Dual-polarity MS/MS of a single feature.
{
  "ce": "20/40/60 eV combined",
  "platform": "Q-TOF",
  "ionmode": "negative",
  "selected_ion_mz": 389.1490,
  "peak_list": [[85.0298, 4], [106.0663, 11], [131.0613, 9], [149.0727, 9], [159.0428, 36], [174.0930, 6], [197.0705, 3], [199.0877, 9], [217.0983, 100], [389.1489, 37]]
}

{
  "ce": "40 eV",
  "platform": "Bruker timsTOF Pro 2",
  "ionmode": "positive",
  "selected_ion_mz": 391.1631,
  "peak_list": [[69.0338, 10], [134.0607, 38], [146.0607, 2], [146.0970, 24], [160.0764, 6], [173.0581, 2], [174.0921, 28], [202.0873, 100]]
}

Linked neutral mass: 390.1563 from 389.1490 as [M-H]-; 390.1558 from 391.1631 as [M+H]+
Q: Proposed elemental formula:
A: C21H21F3N2O2
Q: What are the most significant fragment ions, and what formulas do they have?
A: from the [M-H]- precursor, 217.0983 C12H13N2O2-; 199.0877 C12H11N2O-; 159.0428 C8H6F3-; 131.0613 C8H7N2-; 106.0663 C7H8N-
Q: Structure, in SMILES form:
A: CN(C(=O)C1CC1)c1ccccc1C(=O)NCCc1ccc(C(F)(F)F)cc1
Q: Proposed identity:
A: 2-(N-methylcyclopropaneamido)-N-{2-[4-(trifluoromethyl)phenyl]ethyl}benzamide
